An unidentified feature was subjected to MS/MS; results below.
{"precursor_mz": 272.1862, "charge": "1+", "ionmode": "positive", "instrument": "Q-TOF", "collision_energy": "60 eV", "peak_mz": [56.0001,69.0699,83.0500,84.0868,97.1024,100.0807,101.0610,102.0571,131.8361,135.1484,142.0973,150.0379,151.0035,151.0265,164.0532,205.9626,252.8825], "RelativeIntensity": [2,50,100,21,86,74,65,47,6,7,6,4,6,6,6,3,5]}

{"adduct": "[M+H]+", "neutral_mass": "271.1784", "precursor_ion": "C14H26NO4+", "fragments": "102.0571 C4H8NO2+; 101.0610 C5H9O2+; 97.1024 C7H13+; 83.0500 C5H7O+; 69.0699 C5H9+", "formula": "C14H25NO4", "rdbe": "3", "groups": "carboxylic acid, amide", "smiles": "CC1CCC(OCC(=O)NC(C)C(C)C(=O)O)CC1"}
